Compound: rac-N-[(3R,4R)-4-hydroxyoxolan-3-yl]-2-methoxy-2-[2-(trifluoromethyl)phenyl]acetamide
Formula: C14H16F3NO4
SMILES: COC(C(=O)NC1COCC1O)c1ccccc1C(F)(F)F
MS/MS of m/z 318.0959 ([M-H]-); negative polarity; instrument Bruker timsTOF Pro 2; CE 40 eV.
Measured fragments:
#1 [128.0356, 1.00]
#2 [127.0374, 0.20]
#3 [146.0251, 0.18]
#4 [145.0273, 0.08]
#5 [135.0249, 0.06]
#6 [183.0333, 0.04]
